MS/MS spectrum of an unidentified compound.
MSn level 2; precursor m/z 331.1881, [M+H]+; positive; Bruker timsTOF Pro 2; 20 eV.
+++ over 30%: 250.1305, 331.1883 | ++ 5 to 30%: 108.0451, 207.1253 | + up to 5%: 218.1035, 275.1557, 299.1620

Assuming [M+H]+, subtracting the adduct gives 331.1881 - 1.0073 = 330.1808 Da for the neutral.
Accurate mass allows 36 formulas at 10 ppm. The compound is C16H22N6O2 (+1.2 ppm, 9 rings plus double bonds).
Key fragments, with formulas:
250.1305 C11H16N5O2+, loss of C5H7N
207.1253 C10H15N4O+, loss of C6H8N2O
108.0451 C6H6NO+, loss of C10H17N5O
The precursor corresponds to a C16H22N6O2 species with structure COC1CC(CNC(=O)c2cccn2C)N(c2cc(N)ncn2)C1.
